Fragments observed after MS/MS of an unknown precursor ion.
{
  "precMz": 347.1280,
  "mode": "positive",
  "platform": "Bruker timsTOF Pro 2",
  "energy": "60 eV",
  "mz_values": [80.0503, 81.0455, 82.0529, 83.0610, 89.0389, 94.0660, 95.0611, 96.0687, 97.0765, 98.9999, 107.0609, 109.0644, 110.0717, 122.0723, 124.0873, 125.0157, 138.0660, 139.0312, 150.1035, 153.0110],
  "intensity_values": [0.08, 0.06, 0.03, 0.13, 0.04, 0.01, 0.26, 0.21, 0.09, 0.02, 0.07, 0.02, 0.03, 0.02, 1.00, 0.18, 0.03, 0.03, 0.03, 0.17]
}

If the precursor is [M+H]+, then M = 347.1280 - 1.0073 = 346.1207 Da.
We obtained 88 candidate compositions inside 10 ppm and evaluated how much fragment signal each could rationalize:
C10H19ClN10S +1.1 ppm, 100%
C15H18N6O2S -1.4 ppm, 100%
C17H19ClN4O2 +3.1 ppm, 100%
Tied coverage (C17H19ClN4O2 / C10H19ClN10S). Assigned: C17H19ClN4O2 | +3.1 ppm | RDBE 10
Fragment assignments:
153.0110 C8H6ClO+, loss of C9H14N4O
125.0157 C7H6Cl+, loss of C10H14N4O2; chlorobenzyl
124.0873 C6H10N3+, loss of C11H10ClNO2
97.0765 C5H9N2+, loss of C12H11ClN2O2
96.0687 C5H8N2+, loss of C12H12ClN2O2
95.0611 C5H7N2+, loss of C12H13ClN2O2
83.0610 C4H7N2+, loss of C13H13ClN2O2
We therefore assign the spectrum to Cc1ccc(C(=O)NC2CCN(c3cc(C)nn3C)C2=O)c(Cl)c1, a compound of formula C17H19ClN4O2.
Stereochemical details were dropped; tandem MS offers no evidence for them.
